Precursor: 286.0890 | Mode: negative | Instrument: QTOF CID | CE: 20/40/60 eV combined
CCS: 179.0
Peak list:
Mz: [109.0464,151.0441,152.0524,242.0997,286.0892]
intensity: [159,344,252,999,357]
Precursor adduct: [M-H]-
Candidate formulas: C16H14FNO3 (+1.8 ppm), C13H19Cl2N3 (+2.3 ppm), C19H13NO2 (+5.7 ppm); 35 CHNOPSFCl formulas within 10 ppm
Neutral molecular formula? C16H14FNO3
Neutral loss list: CO2 (carbon dioxide) to 242.0997
What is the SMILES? c1ccc(C(=O)O)cc1CNC(=O)c1ccc(C)c(F)c1
